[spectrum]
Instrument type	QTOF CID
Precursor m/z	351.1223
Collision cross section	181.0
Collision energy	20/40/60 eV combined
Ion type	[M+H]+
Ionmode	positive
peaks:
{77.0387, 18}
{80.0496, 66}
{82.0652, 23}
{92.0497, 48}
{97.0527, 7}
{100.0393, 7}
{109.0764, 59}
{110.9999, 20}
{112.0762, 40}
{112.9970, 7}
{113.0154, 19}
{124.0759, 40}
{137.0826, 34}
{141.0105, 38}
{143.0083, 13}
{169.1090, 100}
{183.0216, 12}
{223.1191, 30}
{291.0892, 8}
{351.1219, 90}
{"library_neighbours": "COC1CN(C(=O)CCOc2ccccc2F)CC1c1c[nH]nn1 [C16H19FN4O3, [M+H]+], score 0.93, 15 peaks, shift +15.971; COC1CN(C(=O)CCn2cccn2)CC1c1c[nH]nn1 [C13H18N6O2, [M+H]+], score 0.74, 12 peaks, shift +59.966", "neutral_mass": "350.1146", "candidate_formulas": "C17H14F4N4 (-1.2 ppm), C16H19ClN4O3 (+1.3 ppm), C12H25F2O5PS (+6.2 ppm), C15H16F2N6S (+7.1 ppm); 99 CHNOPSFCl formulas within 10 ppm", "formula": "C16H19ClN4O3", "fragments": "223.1191 C10H15N4O2+; 169.1090 C7H13N4O+; 141.0105 C7H6ClO+; 137.0826 C6H9N4+; 124.0759 C7H10NO+; 112.0762 C6H10NO+; 92.0497 C6H6N+; 80.0496 C5H6N+", "diagnostic_ions": "77.0387 = phenyl", "smiles": "O(CCC(=O)N1CC(OC)C(c2c[nH]nn2)C1)c1ccccc1Cl"}
